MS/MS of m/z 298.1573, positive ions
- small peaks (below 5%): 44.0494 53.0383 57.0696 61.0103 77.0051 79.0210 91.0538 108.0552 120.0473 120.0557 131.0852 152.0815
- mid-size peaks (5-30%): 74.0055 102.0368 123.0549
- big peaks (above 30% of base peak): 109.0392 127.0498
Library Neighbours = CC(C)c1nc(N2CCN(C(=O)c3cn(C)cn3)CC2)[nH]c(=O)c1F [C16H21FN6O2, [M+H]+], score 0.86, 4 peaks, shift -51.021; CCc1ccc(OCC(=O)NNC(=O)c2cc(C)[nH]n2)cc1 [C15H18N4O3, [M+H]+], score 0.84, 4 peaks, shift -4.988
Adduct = [M+H]+
Candidate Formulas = C11H21F2N3O4 (0.0 ppm), C9H24ClN7S (-0.7 ppm), C14H23N3O2S (-3.6 ppm), C11H25Cl2N5 (+4.5 ppm), C12H22F3N3S (+4.6 ppm); 11 CHNOPSFCl formulas within 5 ppm
Formula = C14H23N3O2S
Fragments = 109.0392 C5H5N2O+, 102.0368 C4H8NS+, 74.0055 C2H4NS+, 53.0383 C4H5+
Smiles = CCC(CC)n1nc(C)cc1C(=O)N1CC[S+]([O-])CC1
Instrument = Orbitrap ID-X
Collision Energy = NCE 60%
